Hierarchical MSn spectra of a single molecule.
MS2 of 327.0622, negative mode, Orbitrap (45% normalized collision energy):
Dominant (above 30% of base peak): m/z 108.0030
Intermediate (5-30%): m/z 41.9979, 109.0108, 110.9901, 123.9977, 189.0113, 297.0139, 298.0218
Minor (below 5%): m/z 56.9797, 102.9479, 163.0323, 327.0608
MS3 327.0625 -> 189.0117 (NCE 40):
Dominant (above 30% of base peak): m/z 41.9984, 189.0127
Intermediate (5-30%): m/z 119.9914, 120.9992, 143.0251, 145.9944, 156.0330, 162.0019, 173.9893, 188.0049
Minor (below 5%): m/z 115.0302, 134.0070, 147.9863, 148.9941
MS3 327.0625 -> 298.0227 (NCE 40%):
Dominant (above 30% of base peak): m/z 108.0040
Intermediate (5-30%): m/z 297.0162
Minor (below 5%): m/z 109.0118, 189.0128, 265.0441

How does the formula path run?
C17H15N2OS2- -(C8H10S)-> C9H5N2OS-
C17H15N2OS2- -(C2H5)-> C15H10N2OS2-
- Adduct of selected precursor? [M-H]-
- Top-ranked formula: C17H16N2OS2
- 2D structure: C(C)Sc1cccc(C(=O)Nc2ccc3nc(C)sc3c2)c1
